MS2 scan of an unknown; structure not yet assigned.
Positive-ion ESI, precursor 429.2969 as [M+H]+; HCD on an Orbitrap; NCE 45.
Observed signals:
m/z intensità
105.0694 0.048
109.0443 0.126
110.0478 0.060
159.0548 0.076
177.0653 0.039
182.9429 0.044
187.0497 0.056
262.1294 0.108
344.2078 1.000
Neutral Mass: 428.2900
Precursor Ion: C23H37N6O2+
Formula: C23H36N6O2
Rdbe: 9
Groups: tertiary amine, piperidine, imidazole, pyrimidine
Smiles: CC1CN(C2CCCCC2)c2nc3c(c(=O)n(CCN4CCCCC4)c(=O)n3C)n2C1
